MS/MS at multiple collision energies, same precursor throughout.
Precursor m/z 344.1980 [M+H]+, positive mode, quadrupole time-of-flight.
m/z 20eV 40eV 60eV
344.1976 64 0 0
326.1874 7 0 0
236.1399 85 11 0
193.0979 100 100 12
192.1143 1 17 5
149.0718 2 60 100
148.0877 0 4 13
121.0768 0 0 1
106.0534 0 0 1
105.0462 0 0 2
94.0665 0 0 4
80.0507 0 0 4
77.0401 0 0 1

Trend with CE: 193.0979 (C10H13N2O2+) dominant early, 149.0718 (C8H9N2O+) dominant late.
{"fragments": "236.1399 C12H18N3O2+, 193.0979 C10H13N2O2+, 192.1143 C10H14N3O+, 149.0718 C8H9N2O+, 148.0877 C8H10N3+", "formula": "C19H25N3O3", "smiles": "Cc1ccccc1OCCNC(=O)c1nn(C)c2c1CC(C)OC2C"}
